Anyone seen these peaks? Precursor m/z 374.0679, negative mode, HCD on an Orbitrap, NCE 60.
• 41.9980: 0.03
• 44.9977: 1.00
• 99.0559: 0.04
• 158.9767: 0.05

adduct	[M+HCOO]-
formula	C14H17Cl2N3O2
fragments	158.9767 C7H5Cl2-; 99.0559 C4H7N2O-; 41.9980 CNO-
